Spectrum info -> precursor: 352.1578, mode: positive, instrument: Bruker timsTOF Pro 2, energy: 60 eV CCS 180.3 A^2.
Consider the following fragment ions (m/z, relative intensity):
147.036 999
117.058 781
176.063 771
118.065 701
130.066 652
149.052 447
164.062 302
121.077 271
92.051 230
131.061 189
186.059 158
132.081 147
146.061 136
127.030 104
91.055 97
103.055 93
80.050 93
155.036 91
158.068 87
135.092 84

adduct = [M+H]+
formula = C19H18FN5O
fragments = 176.063 C9H7FN3+; 147.036 C8H4FN2+; 118.065 C8H8N+
smiles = CN1C(=O)CC(CNc2ncnc3cccc(F)c23)C1c1cccnc1
